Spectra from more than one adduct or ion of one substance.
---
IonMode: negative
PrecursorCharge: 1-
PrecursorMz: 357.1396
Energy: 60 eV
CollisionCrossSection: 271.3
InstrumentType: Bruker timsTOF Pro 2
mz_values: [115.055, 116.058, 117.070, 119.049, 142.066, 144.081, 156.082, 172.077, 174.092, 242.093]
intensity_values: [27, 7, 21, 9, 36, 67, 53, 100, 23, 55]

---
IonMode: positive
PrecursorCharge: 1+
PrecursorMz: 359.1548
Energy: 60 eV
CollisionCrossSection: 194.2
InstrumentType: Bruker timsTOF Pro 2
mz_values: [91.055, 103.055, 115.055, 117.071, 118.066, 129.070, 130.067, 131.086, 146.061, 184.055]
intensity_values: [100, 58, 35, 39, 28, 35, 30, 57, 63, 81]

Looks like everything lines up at 358.1469 from 357.1396 as [M-H]-, 358.1475 from 359.1548 as [M+H]+ neutral.
1. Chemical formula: C18H22N4O2S
2. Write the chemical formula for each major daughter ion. from the [M-H]- precursor, 174.092 C11H12NO-, 172.077 C11H10NO-, 144.081 C10H10N-, 142.066 C10H8N-, 115.055 C9H7-
3. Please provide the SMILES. C(CC)Cc1nnc(NC(=O)N2CCC3(C2)OCc2ccccc23)s1
